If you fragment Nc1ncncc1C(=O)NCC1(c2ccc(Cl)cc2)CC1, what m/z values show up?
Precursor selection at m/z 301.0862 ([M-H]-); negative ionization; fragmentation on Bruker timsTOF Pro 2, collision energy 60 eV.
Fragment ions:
* [65.0148,10]
* [67.0289,10]
* [94.0404,100] = C4H4N3-
* [147.0327,21]
CCS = 180.2
